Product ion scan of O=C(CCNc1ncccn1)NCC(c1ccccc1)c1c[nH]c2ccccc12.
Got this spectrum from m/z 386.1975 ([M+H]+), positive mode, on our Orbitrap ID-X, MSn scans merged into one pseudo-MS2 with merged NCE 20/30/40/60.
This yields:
[52.018, 0.03][C3H2N+] [53.013, 0.10] [55.018, 0.03][C3H3O+] [79.029, 0.07][C4H3N2+] [81.045, 0.14][C4H5N2+] [96.055, 0.03][C4H6N3+] [97.040, 0.28][C4H5N2O+] [103.054, 0.06][C8H7+] [108.055, 1.00][C5H6N3+] [120.081, 0.10][C8H10N+] [150.066, 0.60][C7H8N3O+] [174.091, 0.04][C11H12NO+] [220.112, 0.13][C16H14N+]
